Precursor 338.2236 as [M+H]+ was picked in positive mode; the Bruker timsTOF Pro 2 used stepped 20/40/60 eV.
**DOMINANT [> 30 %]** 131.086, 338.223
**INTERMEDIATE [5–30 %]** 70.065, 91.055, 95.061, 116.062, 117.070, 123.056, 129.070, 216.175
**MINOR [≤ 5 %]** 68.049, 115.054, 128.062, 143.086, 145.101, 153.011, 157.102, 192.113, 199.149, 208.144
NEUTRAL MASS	337.2154
FRAGMENTS	216.175 C15H22N+, 131.086 C10H11+, 129.070 C10H9+, 123.056 C6H7N2O+, 117.070 C9H9+, 95.061 C5H7N2+, 91.055 C7H7+, 70.065 C4H8N+
DIAGNOSTIC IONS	91.055 = benzyl/tropylium, 70.065 = pyrrolinium (proline/pyrrolidine immonium)
FORMULA	C21H27N3O
SMILES	Cn1cc(CC(=O)N2CCCC2CC2CCCc3ccccc32)cn1
